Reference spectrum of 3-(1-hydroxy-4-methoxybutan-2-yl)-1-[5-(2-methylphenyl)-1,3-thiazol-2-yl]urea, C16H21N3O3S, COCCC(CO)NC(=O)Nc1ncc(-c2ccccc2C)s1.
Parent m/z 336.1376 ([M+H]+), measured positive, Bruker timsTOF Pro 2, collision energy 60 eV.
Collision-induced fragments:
strong (>30%): 105.070 115.055 116.062 117.059 134.019 149.041 191.064 [C10H11N2S+]
medium (5-30%): 130.066
